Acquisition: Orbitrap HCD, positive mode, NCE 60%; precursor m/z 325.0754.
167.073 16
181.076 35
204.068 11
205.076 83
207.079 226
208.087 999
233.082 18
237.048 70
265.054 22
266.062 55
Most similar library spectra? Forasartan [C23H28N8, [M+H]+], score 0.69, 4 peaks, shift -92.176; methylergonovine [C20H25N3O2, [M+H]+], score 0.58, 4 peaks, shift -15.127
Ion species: [M+H]+
Give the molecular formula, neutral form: C16H12N4O2S
Q: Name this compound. [(9-Phenyl-9H-[1,2,4]triazolo[4,3-a]benzimidazol-3-yl)thio]acetic acid
Elucidated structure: c1ccccc1-n1c2ccccc2n2c(SCC(=O)O)nnc12
